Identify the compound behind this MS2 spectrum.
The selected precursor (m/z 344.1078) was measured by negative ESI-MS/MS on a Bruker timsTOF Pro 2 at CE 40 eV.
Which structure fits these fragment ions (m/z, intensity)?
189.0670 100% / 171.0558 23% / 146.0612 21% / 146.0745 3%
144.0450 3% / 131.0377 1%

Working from [M-H]-: M = 344.1078 + 1.0073 = 345.1151 Da.
formula_candidates=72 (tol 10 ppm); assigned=C17H19N3O3S; error=+1.1 ppm; rdbe=10
Main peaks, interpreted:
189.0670 C10H9N2O2-, loss of C7H9NOS
171.0558 C10H7N2O-, loss of C7H11NO2S
146.0612 C9H8NO-, loss of C8H10N2O2S
Substructure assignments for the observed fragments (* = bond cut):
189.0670 *C1CCCc2[nH]c(=O)c(C(N)=O)cc21
146.0612 *c1cc2c([nH]c1=O)CCCC2*
Assigned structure CC(C(=O)NC1CCCc2[nH]c(=O)c(C(N)=O)cc21)c1cccs1; molecular formula C17H19N3O3S.
No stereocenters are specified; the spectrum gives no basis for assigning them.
